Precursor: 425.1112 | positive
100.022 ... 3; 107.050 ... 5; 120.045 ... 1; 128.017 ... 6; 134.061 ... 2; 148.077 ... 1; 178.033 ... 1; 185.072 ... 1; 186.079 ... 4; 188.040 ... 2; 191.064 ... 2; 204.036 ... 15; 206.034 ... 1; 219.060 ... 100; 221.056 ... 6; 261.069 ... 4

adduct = [M+H]+
formula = C21H20N4O2S2
precursor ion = C21H21N4O2S2+
smiles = COc1ccccc1N(C(C)=O)c1nc(CSc2nc(C)cc(C)c2C#N)cs1
instrument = Bruker timsTOF Pro 2
collision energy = 40 eV
ccs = 194.9
